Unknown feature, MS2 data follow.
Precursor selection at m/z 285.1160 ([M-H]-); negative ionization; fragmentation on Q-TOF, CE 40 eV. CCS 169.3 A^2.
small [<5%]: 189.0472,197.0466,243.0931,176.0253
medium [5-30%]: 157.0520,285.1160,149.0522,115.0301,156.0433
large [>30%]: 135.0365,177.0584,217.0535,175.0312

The [M-H]- assignment implies a neutral mass of 285.1160 + 1.0073 = 286.1233 Da.
Candidates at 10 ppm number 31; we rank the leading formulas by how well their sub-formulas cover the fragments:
C15H15FN4O +1.0 ppm, 97%
C8H12F2N10 +6.4 ppm, 64%
C12H16F2N4O2 -3.0 ppm, 58%
C7H17ClF2N8 0.0 ppm, 51%
Scoring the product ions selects C15H15FN4O (mass error +1.0 ppm, RDBE 10).
Peak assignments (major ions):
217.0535 C10H6FN4O-, loss of C5H8
197.0466 C10H5N4O-, loss of C5H9F
177.0584 C8H6FN4-, loss of C7H8O
157.0520 C8H5N4-, loss of C7H9FO
The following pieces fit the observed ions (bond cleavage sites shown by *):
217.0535 *CC(=O)Nc1ccc(-n2cncn2)c(F)c1
197.0466 *CC(=O)Nc1ccc(-n2cncn2)c(*)c1
177.0584 *Nc1ccc(-n2cncn2)c(F)c1
157.0520 *Nc1ccc(-n2cncn2)c(*)c1
Which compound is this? 2-(cyclopent-2-en-1-yl)-N-[3-fluoro-4-(1H-1,2,4-triazol-1-yl)phenyl]acetamide, C15H15FN4O, SMILES O=C(CC1C=CCC1)Nc1ccc(-n2cncn2)c(F)c1.
Without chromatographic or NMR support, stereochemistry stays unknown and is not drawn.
